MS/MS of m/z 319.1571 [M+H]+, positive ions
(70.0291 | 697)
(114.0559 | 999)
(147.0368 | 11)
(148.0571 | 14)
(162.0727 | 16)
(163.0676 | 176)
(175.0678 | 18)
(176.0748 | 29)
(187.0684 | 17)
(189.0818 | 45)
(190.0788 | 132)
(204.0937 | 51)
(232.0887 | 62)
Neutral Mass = 318.1492
Candidate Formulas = C16H19FN4O2 (+1.9 ppm), C16H27FOS2 (+3.4 ppm), C9H16F2N10O (+6.8 ppm), C13H23FN4O2S (-8.6 ppm); 37 CHNOPSFCl formulas within 10 ppm
Formula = C16H19FN4O2
Fragments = 232.0887 C12H11FN3O+, 204.0937 C11H11FN3+, 190.0788 C10H9FN3+, 189.0818 C11H10FN2+, 163.0676 C9H8FN2+, 114.0559 C5H8NO2+, 70.0291 C3H4NO+
Rdbe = 9
Smiles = N#Cc1c(F)cccc1N1CCN(C(=O)N2CCOCC2)CC1
Instrument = Bruker timsTOF Pro 2
Collision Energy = 40 eV
Ccs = 169.5
